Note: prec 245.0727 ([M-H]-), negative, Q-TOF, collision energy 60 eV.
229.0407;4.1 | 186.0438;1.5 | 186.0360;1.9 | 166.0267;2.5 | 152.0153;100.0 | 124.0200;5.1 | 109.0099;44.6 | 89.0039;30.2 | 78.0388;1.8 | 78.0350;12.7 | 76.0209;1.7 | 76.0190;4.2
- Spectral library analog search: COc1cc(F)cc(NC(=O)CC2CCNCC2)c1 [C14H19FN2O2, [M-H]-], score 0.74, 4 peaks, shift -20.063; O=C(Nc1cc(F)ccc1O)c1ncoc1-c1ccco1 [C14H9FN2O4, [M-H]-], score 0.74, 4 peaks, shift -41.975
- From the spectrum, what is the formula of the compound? C13H11FN2O2
- What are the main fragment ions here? 152.0153 C7H3FNO2-; 109.0099 C6H2FO-; 78.0350 C5H4N-
- Assign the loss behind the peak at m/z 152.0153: C6H7N
- Resolved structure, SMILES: COc1cc(NC(=O)c2ccncc2)ccc1F
